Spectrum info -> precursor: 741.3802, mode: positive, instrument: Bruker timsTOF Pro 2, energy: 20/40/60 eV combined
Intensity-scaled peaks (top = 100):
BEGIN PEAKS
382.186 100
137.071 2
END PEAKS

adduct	[2M+Na]+
neutral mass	359.1957
formula	C18H25N5O3
smiles	C1CCOC1c1nnc(C2CCCCN2C(=O)c2cn(C)nc2CC)o1
